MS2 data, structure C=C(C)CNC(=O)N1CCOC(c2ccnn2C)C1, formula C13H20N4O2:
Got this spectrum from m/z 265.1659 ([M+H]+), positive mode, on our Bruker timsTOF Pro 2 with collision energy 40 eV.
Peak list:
strong (>30%): 72.045 95.061 97.077 123.080 125.072
medium (5-30%): 107.061 122.072 168.114
